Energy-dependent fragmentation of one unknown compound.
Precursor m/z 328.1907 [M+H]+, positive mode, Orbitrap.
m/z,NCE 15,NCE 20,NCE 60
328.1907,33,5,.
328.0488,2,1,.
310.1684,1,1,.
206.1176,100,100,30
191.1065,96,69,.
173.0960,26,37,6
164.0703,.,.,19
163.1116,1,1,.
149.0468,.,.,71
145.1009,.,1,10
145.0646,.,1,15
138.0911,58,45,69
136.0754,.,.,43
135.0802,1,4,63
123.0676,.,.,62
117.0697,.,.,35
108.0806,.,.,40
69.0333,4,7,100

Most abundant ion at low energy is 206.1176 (C12H16NO2+); at high energy it is 69.0333 (C4H5O+).
Predicted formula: C20H25NO3
Please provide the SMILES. CCc1ccc(OCCCC(=O)Nc2cc(C)ccc2OC)cc1
Compound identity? 4-(4-ethylphenoxy)-N-(2-methoxy-5-methylphenyl)butanamide
